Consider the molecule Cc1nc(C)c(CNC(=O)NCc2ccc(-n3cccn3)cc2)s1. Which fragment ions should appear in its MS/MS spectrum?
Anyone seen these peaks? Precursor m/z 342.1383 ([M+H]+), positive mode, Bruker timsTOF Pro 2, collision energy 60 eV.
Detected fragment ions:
strong (>30%): 85.0109 114.0378 [C5H8NS+] 126.0375 [C6H8NS+] 127.0457 [C6H9NS+] 157.0771 [C10H9N2+] 169.0438 [C7H9N2OS+]
medium (5-30%): 128.0572 130.0657
CCS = 167.4
